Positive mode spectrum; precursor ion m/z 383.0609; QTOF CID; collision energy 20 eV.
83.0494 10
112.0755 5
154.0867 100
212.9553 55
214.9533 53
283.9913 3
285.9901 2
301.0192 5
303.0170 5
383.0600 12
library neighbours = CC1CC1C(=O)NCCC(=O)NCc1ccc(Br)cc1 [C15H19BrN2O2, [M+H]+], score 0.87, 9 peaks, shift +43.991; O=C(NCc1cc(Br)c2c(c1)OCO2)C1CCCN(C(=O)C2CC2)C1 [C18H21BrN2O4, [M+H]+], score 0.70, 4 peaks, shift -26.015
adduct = [M+H]+
formula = C16H19BrN2O4
smiles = C(=O)(NCCC(=O)NCc1cc(Br)c2c(c1)OCO2)C1CC1C
name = N-[(7-bromo-1,3-dioxaindan-5-yl)methyl]-3-[(2-methylcyclopropyl)formamido]propanamide
